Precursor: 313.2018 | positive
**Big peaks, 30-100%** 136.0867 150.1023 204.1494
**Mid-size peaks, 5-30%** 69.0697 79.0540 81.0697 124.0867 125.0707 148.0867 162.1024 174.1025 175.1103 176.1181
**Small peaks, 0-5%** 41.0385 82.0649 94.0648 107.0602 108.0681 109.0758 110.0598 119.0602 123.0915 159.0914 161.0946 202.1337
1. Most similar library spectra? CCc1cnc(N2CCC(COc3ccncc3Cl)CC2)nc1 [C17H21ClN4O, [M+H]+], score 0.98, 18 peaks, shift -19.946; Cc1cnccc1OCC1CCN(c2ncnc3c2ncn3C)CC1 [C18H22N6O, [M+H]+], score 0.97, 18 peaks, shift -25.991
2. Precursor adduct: [M+H]+
3. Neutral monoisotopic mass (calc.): 312.1950
4. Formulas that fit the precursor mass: C18H32S2 (-0.1 ppm), C10H28N6O3S (+0.5 ppm), C18H24N4O (-1.6 ppm), C10H26ClFN8 (-2.5 ppm), C11H21FN10 (+3.4 ppm); 10 CHNOPSFCl formulas within 5 ppm
5. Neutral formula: C18H24N4O
6. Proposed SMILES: Cc1cc(C)nc(N2CCC(COc3ncccc3C)CC2)n1
7. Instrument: Orbitrap ID-X
8. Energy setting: NCE 60
